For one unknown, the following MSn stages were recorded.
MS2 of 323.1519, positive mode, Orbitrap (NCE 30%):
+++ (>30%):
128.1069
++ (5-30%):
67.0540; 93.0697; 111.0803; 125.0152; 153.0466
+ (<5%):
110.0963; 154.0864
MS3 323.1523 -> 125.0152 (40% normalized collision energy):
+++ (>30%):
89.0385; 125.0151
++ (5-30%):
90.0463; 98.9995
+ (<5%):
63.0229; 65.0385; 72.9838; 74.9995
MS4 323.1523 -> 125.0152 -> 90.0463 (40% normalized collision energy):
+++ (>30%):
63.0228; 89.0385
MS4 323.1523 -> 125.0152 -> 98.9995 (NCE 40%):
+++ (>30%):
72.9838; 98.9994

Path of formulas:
C17H24ClN2O2+ -(C10H18N2O2)-> C7H6Cl+ -(Cl)-> C7H6+
C17H24ClN2O2+ -(C10H18N2O2)-> C7H6Cl+ -(C2H2)-> C5H4Cl+
Which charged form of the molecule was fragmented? [M+H]+. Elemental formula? C17H23ClN2O2. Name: N-[1-(4-chlorophenyl)propyl]-2-(hydroxymethyl)-7-azabicyclo[2.2.1]heptane-7-carboxamide. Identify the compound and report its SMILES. CCC(NC(=O)N1C2CCC1C(CO)C2)c1ccc(Cl)cc1.
